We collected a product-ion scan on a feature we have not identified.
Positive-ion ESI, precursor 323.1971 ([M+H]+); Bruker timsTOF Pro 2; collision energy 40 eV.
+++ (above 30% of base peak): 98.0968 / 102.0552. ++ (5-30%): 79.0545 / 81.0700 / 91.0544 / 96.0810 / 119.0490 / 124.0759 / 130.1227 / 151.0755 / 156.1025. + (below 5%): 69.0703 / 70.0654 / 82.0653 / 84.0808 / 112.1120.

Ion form [M+H]+; neutral M computed as 323.1971 - 1.0073 = 322.1898.
23 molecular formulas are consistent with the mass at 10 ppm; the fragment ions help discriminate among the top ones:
C10H26N8O2S -0.4 ppm, 92%
C17H26N2O4 +1.8 ppm, 100%
C11H27N6O3P +5.0 ppm, 92%
C10H23FN8O3 +6.5 ppm, 92%
Most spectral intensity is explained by C17H26N2O4; it sits at +1.8 ppm with RDBE 6.
Given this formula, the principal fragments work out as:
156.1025 C8H14NO2+, loss of C9H13NO2
151.0755 C9H11O2+, loss of C8H16N2O2
130.1227 C7H16NO+, loss of C10H11NO3
124.0759 C7H10NO+, loss of C10H17NO3
98.0968 C6H12N+, loss of C11H15NO4
96.0810 C6H10N+, loss of C11H17NO4
81.0700 C6H9+, loss of C11H18N2O4
For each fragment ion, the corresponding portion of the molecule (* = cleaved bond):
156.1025 *C(=O)N1CCCC(OC)CC1
151.0755 *CCc1ccc(O)c(OC)c1
130.1227 *N1CCCC(OC)CC1
124.0759 *C(=O)N1CCCC(*)CC1
Result: N-[2-(4-hydroxy-3-methoxyphenyl)ethyl]-4-methoxyazepane-1-carboxamide | C17H26N2O4 | COc1cc(CCNC(=O)N2CCCC(OC)CC2)ccc1O
